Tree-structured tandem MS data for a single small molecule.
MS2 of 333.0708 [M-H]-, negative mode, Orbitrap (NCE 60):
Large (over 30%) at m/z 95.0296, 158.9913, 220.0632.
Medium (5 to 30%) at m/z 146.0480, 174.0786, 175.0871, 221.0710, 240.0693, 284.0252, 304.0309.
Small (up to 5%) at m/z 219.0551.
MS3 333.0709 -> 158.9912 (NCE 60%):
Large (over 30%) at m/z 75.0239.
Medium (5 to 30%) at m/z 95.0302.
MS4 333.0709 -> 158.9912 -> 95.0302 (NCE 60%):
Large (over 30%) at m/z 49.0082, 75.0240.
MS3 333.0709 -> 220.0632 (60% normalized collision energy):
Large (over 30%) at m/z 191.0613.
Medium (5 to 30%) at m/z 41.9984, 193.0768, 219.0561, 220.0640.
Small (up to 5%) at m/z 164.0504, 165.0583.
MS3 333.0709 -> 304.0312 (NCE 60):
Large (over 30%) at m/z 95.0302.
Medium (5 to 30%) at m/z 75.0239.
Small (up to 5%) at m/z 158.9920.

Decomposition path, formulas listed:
C16H14FN2O3S- -(C2H5)-> C14H9FN2O3S-
Question: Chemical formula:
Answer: C16H15FN2O3S
Question: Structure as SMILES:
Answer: CCN1C(=O)Cc2cc(NS(=O)(=O)c3ccccc3F)ccc21
